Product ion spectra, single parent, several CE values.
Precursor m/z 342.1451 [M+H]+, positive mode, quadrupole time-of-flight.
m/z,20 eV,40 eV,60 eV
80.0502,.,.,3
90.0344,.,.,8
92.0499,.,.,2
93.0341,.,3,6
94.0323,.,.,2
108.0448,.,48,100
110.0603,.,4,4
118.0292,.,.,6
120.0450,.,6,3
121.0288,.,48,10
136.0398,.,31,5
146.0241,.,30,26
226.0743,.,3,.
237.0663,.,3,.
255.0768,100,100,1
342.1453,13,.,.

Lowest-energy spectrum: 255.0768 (C14H11N2O3+) on top. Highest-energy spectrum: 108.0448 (C6H6NO+) on top.
- Fragment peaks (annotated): 255.0768 C14H11N2O3+, 146.0241 C8H4NO2+, 136.0398 C7H6NO2+, 121.0288 C7H5O2+, 108.0448 C6H6NO+
- Deduce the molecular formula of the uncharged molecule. C18H19N3O4
- What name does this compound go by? 1-methyl-N-[4-(morpholine-4-carbonyl)phenyl]-6-oxo-1,6-dihydropyridine-2-carboxamide
- Canonical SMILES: Cn1c(C(=O)Nc2ccc(C(=O)N3CCOCC3)cc2)cccc1=O
